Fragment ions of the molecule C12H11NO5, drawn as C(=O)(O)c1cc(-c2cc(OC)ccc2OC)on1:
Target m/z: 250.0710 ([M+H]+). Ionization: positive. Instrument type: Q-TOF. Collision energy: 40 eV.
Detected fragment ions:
major (30-100%): 77.039 [C6H5+],89.039 [C7H5+],91.055 [C7H7+],103.042,108.057 [C7H8O+],116.050,121.065 [C8H9O+],133.053,135.044 [C8H7O2+],136.052 [C8H8O2+],146.061 [C9H8NO+],148.040,161.049 [C9H7NO2+],173.048 [C10H7NO2+] | moderate (5-30%): 78.047 [C6H6+],79.054 [C6H7+]
